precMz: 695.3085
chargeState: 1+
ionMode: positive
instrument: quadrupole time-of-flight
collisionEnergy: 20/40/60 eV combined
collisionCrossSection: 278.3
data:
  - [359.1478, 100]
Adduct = [2M+Na]+
Formula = C19H20N4O2
Fragments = 359.1478 C19H20N4NaO2+
Smiles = CCCc1nc(C(NC(=O)c2ccc(C)nc2)c2ccccc2)no1
